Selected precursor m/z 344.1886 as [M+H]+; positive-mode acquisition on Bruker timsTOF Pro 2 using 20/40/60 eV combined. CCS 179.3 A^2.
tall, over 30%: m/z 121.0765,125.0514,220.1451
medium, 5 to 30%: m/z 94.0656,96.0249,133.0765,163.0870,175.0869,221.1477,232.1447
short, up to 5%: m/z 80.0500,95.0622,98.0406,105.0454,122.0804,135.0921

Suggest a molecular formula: C18H22FN5O. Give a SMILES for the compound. Cn1cc(C2C(CNc3ccc(F)cn3)CCC(=O)N2C2CC2)cn1.
